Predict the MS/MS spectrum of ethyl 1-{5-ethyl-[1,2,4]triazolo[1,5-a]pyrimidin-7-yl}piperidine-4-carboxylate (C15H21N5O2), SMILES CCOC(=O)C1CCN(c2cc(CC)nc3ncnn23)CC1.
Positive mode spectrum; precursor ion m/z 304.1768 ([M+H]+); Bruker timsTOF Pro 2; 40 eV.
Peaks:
(84.081, 22), (112.076, 70), (113.060, 28), (122.072, 31), (123.056, 45), (123.067, 21), (132.068, 32), (147.091, 34), (164.094, 118), (176.094, 130), (188.119, 22), (230.140, 101), (258.135, 62), (261.123, 31), (276.146, 1000), (304.177, 131)
